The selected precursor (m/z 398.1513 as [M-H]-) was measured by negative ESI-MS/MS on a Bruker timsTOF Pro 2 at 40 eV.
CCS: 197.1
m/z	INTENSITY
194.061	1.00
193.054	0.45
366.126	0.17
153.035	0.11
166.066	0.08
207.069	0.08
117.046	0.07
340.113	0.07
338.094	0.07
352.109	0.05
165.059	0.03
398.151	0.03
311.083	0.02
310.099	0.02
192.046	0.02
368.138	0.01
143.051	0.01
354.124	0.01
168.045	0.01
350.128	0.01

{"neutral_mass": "399.1583", "candidate_formulas": "C24H21N3O3 (+0.7 ppm), C16H25F4N3O2S (-4.5 ppm), C10H25ClF3N7O4 (-5.7 ppm), C13H24ClF6N5 (-9.7 ppm); 112 CHNOPSFCl formulas within 10 ppm", "formula": "C24H21N3O3", "fragments": "366.126 C23H16N3O2-; 194.061 C13H8NO-; 193.054 C13H7NO-", "rdbe": "16", "smiles": "O=C(Nc1ccccc1N1CCOCC1)c1ccc2noc(-c3ccccc3)c2c1"}
